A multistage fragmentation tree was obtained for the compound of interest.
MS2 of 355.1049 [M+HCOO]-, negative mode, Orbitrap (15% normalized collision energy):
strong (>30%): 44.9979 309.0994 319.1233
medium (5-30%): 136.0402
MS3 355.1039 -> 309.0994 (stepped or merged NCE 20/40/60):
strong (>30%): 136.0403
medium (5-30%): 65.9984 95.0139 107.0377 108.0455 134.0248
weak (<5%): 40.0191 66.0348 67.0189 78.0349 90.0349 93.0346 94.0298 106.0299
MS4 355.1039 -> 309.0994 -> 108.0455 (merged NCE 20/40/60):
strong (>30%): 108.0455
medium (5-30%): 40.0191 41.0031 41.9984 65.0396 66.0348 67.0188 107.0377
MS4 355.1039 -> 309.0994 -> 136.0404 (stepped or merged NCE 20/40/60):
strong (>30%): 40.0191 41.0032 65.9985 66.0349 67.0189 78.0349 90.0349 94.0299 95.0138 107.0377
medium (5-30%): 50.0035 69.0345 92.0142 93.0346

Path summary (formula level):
C17H15N4O5- -(CH2O2)-> C16H13N4O3- -(C10H7N3O2)-> C6H6NO-
C17H15N4O5- -(CH2O2)-> C16H13N4O3- -(C9H7N3O)-> C7H6NO2-
Q: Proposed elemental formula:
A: C16H14N4O3
Q: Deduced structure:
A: N(C(=O)NCc1cnn2ccccc12)c1ccc2c(c1)OCO2
